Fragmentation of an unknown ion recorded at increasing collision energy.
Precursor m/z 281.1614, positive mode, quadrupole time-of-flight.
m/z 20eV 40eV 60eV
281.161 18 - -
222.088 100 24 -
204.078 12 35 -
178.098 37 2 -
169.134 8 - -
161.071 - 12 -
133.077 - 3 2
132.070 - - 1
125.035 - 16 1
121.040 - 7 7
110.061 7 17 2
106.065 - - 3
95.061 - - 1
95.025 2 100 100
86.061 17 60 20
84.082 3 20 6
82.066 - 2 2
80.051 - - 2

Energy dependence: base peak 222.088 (C10H12N3O3+) at low CE -> 95.025 (C4H3N2O+) at high CE.
- Which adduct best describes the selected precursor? [M+H]+
- Peak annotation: 222.088 C10H12N3O3+, 204.078 C10H10N3O2+, 178.098 C9H12N3O+, 161.071 C9H9N2O+, 125.035 C5H5N2O2+, 110.061 C6H8NO+, 95.025 C4H3N2O+, 86.061 C4H8NO+
- What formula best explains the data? C13H20N4O3
- Structure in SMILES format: CCN(C)C(=O)N1CCC(n2ccc(C(=O)O)n2)CC1
- Name: 1-{1-[ethyl(methyl)carbamoyl]piperidin-4-yl}-1H-pyrazole-3-carboxylic acid
